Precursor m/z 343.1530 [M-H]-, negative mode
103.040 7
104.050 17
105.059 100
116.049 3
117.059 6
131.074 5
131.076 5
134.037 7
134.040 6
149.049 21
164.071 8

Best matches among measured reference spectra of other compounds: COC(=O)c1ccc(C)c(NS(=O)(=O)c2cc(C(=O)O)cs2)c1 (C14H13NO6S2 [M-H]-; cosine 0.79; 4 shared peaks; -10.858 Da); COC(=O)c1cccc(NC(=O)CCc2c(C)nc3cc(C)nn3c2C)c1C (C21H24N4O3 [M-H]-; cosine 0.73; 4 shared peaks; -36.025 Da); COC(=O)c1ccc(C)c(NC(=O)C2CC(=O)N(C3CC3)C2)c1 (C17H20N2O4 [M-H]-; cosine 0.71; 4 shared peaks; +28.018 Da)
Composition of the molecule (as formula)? C16H20N6O3
Q: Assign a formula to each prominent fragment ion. 149.049 C6H5N4O-, 134.040 C8H6O2-, 131.076 C9H9N-, 117.059 C8H7N-, 105.059 C7H7N-
Putative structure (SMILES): COC(=O)c1ccc(N2CCN(C(=O)Cn3cnnn3)C(C)C2)cc1
Instrument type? Bruker timsTOF Pro 2
Collision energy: 60 eV
CCS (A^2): 190.3
